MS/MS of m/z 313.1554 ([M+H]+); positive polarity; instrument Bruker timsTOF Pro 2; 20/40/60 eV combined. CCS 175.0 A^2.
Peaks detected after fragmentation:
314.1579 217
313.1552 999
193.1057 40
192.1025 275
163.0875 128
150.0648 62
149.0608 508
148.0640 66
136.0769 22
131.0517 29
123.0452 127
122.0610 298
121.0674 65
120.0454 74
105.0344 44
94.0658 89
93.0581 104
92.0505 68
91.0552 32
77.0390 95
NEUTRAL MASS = 312.1474
FRAGMENTS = 192.1025 C11H14NO2+; 149.0608 C9H9O2+; 122.0610 C7H8NO+
DIAGNOSTIC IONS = 77.0390 = phenyl
FORMULA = C18H20N2O3
RDBE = 10
GROUPS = amide, benzene ring, pyridine
SMILES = CCN(Cc1ccc2c(c1)OCCO2)C(=O)c1ccc(C)nc1
